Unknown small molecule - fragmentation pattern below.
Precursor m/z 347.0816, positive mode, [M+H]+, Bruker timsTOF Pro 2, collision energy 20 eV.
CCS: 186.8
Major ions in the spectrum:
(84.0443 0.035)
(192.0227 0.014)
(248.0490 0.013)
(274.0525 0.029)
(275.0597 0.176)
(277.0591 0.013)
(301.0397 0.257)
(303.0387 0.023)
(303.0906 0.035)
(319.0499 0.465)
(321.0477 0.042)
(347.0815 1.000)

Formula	C15H14N4O4S
Smiles	CCOC(=O)Nc1nc2ccc(NC(=O)c3cc(C)no3)cc2s1
